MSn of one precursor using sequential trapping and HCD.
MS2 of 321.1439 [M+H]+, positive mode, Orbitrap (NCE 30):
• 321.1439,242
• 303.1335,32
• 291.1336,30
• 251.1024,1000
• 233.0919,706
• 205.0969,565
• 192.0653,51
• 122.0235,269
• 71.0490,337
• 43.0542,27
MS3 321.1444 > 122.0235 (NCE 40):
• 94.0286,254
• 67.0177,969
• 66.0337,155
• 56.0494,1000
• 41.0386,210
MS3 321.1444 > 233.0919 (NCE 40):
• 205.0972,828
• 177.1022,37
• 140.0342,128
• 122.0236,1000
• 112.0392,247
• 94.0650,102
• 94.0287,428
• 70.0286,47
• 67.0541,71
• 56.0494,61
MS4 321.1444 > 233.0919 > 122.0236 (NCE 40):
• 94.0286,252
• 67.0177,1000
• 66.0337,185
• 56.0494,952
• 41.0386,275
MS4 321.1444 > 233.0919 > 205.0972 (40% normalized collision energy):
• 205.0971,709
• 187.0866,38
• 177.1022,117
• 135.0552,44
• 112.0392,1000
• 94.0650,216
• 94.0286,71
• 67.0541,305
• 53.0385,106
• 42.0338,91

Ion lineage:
C16H21N2O5+ -(C10H17NO3)-> C6H4NO2+
C16H21N2O5+ -(C4H8O2)-> C12H13N2O3+ -(C6H9NO)-> C6H4NO2+
C16H21N2O5+ -(C4H8O2)-> C12H13N2O3+ -(CO)-> C11H13N2O2+
Question: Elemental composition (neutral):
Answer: C16H20N2O5
Question: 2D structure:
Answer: O=C(O)C1CCCN(C(=O)c2ccnc(OC3CCOC3)c2)C1
